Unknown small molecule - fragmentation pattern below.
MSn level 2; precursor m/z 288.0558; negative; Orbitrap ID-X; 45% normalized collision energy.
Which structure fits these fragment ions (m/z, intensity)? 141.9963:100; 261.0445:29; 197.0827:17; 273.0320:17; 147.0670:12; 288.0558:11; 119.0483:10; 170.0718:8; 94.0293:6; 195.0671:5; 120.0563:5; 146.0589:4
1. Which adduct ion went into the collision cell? [M-H]-
2. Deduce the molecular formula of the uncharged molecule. C12H11N5O2S
3. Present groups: sulfonamide, pyridine, pyrazole, pyrimidine
4. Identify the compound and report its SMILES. Cc1cnn2cc(NS(=O)(=O)c3cccnc3)cnc12
